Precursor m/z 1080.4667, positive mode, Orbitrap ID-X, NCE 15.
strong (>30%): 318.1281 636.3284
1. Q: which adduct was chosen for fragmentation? [M+H]+
2. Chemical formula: C57H70ClN7O10S
3. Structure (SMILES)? CC(=O)N1c2ccc(-c3ccc(C(=O)NCCOCCOCCOCCOCC(=O)NC(C(=O)N4CC(O)CC4C(=O)NCc4ccc(-c5scnc5C)cc4)C(C)(C)C)cc3)cc2C(Nc2ccc(Cl)cc2)CC1C
4. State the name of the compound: MZP-55
